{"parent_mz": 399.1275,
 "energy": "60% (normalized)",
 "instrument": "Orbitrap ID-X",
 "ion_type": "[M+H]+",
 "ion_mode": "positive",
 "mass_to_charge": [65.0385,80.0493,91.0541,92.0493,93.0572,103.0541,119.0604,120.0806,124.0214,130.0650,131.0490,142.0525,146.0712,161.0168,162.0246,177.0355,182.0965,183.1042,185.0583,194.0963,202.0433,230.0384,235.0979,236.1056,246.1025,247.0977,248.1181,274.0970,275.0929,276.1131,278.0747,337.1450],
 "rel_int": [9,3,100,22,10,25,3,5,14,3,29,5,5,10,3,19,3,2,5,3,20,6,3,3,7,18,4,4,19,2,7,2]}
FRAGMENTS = 202.0433 C10H8N3S+, 177.0355 C8H7N3S+, 131.0490 C9H7O+, 124.0214 C6H6NS+, 103.0541 C8H7+, 93.0572 C6H7N+, 92.0493 C6H6N+, 91.0541 C7H7+
FORMULA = C23H18N4OS
SMILES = O=C1C(Cc2ccccc2)N=C2c3ccccc3N=C(SCc3ccncc3)N12
